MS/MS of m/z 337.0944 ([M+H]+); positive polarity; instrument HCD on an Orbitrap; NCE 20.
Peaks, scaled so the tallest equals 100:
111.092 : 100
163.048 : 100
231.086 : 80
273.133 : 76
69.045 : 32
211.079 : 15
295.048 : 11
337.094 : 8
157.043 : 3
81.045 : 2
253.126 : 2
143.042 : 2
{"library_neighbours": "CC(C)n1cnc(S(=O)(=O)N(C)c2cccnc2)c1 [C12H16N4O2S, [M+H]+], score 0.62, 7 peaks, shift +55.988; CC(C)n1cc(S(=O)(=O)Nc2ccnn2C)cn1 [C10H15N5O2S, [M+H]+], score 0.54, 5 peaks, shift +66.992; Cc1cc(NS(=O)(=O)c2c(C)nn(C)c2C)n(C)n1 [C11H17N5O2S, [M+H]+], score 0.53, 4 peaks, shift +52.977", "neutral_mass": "336.0868", "formula": "C12H15F3N4O2S", "fragments": "163.048 C6H6F3N2+; 111.092 C6H11N2+; 69.045 C3H5N2+", "smiles": "CC(C)n1ccnc1S(=O)(=O)Cc1cc(C(F)(F)F)nn1C"}
